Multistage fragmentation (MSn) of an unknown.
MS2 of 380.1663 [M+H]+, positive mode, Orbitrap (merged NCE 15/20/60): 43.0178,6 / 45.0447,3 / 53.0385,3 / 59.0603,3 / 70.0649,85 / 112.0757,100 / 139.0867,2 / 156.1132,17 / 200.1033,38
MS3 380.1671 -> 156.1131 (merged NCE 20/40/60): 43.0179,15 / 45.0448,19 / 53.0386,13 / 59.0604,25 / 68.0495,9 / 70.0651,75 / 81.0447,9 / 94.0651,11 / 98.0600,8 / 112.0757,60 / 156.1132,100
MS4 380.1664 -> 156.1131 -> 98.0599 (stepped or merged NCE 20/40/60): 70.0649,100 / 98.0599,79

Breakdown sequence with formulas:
C14H26N3O9+ -(C7H12O8)-> C7H14N3O+ -(C2H6N2)-> C5H8NO+
Q: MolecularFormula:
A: C14H25N3O9
Q: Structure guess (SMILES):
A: CC1OC(OC2C(O)C(O)C(O)C(O)C2O)C(N)CC1N=C(N)C(=O)O
Q: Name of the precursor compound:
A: Kasuminl
Q: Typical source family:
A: Streptomycetaceae
